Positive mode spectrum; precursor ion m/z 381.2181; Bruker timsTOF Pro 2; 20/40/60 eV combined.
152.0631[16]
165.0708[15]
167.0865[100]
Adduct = [M+H]+
Candidate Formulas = C17H34Cl2N4O (-0.4 ppm), C23H28N2O3 (+2.2 ppm), C15H32N4O5S (+3.9 ppm), C18H29ClN6O (+4.4 ppm); 53 CHNOPSFCl formulas within 10 ppm
Formula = C23H28N2O3
Groups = ester, amide, methoxy, tertiary amine, benzene ring, piperidine
Smiles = COC(=O)C1CCN(C(=O)CN(C)C(c2ccccc2)c2ccccc2)CC1
